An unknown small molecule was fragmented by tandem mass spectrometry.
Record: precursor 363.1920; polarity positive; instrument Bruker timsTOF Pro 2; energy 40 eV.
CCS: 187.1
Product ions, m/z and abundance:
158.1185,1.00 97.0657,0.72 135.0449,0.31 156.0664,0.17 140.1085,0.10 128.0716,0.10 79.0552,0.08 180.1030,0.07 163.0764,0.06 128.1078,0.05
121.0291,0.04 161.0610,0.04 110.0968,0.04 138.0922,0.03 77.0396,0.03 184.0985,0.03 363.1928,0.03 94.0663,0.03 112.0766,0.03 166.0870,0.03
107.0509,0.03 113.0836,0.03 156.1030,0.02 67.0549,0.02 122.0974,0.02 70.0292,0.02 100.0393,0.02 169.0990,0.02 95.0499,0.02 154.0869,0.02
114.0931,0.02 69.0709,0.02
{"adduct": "[M+H]+", "formula": "C19H26N2O5", "groups": "urea; benzene ring; morpholine", "smiles": "O=C(NCCC1COc2ccccc2O1)N1CCOC2(CCOCC2)C1"}
